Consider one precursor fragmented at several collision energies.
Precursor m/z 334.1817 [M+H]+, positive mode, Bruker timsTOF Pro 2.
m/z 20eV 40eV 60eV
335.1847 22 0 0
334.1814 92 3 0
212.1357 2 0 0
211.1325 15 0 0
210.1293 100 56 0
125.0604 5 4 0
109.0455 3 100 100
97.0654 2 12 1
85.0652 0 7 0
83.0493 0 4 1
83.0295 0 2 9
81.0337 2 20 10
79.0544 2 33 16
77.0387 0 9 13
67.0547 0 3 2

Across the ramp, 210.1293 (C12H17FNO+) is the base peak at the low end and 109.0455 (C7H6F+) at the high end.
1. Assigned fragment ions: 210.1293 C12H17FNO+, 109.0455 C7H6F+, 97.0654 C6H9O+, 81.0337 C5H5O+, 79.0544 C6H7+, 77.0387 C6H5+
2. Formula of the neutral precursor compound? C19H24FNO3
3. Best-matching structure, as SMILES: O=C(C1CC2CCC1O2)N(Cc1cccc(F)c1)CC1CCCO1
4. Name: N-[(3-fluorophenyl)methyl]-N-[(oxolan-2-yl)methyl]-7-oxabicyclo[2.2.1]heptane-2-carboxamide
